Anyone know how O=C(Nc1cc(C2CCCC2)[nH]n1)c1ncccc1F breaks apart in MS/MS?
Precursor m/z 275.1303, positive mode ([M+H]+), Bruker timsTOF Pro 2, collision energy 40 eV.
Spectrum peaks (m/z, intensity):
HIGH, > 30 % | 96.025 98.041 257.120
MID, 5–30 % | 76.018 110.036 124.020 178.098 187.062 189.058 255.124
LOW, ≤ 5 % | 91.055 162.047
Ion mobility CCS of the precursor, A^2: 164.8
